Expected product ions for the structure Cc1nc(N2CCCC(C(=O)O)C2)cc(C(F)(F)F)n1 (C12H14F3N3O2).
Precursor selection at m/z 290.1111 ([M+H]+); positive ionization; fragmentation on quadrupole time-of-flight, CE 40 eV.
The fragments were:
Big peaks (>30%): 290.112; 138.017
Mid-size peaks (5-30%): 225.107; 190.059; 143.042; 112.076; 84.081
Small peaks (<5%): 270.105; 244.106; 183.074; 163.048; 128.071
